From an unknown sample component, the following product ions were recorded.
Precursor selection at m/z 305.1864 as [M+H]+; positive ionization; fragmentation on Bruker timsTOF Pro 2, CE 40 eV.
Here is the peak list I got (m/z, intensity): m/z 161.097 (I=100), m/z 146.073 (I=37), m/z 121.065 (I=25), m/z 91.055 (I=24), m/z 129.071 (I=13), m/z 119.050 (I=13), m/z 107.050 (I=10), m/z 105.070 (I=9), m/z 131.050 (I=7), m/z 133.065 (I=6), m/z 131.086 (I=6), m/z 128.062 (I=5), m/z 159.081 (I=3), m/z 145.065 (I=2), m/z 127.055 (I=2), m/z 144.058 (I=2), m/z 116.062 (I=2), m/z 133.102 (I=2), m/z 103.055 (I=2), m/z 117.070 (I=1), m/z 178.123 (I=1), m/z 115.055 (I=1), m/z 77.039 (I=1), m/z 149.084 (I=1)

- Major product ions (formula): 161.097 C11H13O+; 146.073 C10H10O+; 121.065 C8H9O+
- Label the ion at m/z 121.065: C8H9O+
- Neutral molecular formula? C17H24N2O3
- Identify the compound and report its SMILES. COc1ccc(C(NC(=O)NC2(CO)CCC2)C2CC2)cc1
